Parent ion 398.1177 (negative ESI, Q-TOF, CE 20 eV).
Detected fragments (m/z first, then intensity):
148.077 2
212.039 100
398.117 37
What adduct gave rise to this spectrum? [M-H]-. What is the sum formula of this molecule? C20H21N3O4S. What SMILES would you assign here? CCc1cc(=O)c2cc(NS(=O)(=O)c3cccc(C(=O)N(C)C)c3)ccc2[nH]1.
